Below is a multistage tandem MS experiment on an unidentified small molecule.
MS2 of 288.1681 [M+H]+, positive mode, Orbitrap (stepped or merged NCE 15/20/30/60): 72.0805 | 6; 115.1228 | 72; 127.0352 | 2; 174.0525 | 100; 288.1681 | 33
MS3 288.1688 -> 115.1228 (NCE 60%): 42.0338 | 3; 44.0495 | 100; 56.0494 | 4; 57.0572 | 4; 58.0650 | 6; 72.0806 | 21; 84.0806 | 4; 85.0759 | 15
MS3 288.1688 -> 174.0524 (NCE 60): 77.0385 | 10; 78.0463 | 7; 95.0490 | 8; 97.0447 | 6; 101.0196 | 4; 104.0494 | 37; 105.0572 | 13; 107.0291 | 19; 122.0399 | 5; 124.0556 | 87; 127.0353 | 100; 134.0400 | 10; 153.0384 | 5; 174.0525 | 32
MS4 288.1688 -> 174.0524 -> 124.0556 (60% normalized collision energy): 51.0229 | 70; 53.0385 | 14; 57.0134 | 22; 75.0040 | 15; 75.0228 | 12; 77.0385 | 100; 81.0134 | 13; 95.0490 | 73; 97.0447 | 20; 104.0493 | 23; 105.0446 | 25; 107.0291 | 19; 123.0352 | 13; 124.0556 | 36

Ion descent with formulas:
C14H21F3N3+ -(C8H6F3N)-> C6H15N2+
C14H21F3N3+ -(C6H14N2)-> C8H7F3N+ -(CF2)-> C7H7FN+
Deduce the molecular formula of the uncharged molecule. C14H20F3N3. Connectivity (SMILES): CCN1CCN(Cc2ccc(N)cc2C(F)(F)F)CC1.
